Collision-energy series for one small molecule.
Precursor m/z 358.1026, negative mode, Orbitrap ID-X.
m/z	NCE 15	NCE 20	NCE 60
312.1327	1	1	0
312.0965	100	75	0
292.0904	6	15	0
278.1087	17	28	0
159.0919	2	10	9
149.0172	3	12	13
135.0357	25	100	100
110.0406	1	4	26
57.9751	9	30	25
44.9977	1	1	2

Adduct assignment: [M+HCOO]-. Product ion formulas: 312.0965 C17H15FN3S-; 292.0904 C17H14N3S-; 149.0172 C7H5N2S-; 110.0406 C6H5FN-; 57.9751 CNS-. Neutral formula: C17H16FN3S. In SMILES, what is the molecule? Fc1ccccc1NC(=S)NCCc1c[nH]c2ccccc12.
